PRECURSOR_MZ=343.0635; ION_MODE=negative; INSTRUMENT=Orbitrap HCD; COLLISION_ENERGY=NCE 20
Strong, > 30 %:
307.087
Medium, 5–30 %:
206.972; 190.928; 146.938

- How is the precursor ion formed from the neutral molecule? [M+Cl]-
- Neutral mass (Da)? 308.0943
- Suggest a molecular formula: C13H16N4O3S
- Identify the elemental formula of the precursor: C13H16ClN4O3S-
- Interpreted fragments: 307.087 C13H15N4O3S-
- Proposed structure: CCn1ncc(C(=O)Nc2ccc(S(N)(=O)=O)cc2)c1C
- Common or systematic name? 1-ethyl-5-methyl-N-(4-sulfamoylphenyl)-1H-pyrazole-4-carboxamide
